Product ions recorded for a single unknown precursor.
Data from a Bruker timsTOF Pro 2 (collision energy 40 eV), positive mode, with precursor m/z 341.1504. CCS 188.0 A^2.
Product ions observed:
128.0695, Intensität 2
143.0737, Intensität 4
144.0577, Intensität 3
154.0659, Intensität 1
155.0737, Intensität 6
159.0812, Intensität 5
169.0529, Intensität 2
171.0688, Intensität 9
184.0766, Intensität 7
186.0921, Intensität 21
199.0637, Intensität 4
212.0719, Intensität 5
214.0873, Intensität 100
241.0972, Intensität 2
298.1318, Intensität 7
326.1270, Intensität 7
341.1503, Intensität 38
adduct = [M+H]+
formula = C19H20N2O4
smiles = COc1ccc(-c2cncc(C(=O)N3CCC(C)(C(=O)O)C3)c2)cc1
